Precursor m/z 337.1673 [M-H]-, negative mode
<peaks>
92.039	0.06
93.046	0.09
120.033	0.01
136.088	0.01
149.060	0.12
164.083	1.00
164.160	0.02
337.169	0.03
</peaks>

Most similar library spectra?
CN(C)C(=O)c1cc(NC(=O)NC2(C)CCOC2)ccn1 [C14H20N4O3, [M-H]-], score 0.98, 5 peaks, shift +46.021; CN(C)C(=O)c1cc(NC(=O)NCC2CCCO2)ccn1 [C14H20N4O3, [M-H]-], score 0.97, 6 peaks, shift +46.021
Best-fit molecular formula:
C19H22N4O2
Which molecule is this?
4-({[cyclopropyl(phenyl)methyl]carbamoyl}amino)-N,N-dimethylpyridine-2-carboxamide
Enter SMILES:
CN(C)C(=O)c1cc(NC(=O)NC(c2ccccc2)C2CC2)ccn1
Instrument:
Bruker timsTOF Pro 2
Which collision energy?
stepped 20/40/60 eV
Collision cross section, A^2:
195.1
